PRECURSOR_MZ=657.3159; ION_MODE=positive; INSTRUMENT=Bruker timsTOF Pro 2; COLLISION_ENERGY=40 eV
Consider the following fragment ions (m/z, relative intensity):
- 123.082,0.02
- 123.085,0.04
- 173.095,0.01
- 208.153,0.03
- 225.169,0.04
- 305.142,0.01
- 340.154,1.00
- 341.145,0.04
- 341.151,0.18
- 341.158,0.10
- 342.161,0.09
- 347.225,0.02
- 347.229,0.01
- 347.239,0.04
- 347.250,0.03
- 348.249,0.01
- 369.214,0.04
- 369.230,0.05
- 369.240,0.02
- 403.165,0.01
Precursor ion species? [2M+Na]+. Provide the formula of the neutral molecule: C18H23NO4. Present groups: carboxylic acid; amide; benzene ring; morpholine. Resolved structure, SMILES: c1ccc2c(c1C(=O)N1CCOC(C)(C(=O)O)C1)CCCCC2. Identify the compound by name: 2-methyl-4-{6,7,8,9-tetrahydro-5H-benzo[7]annulene-1-carbonyl}morpholine-2-carboxylic acid.
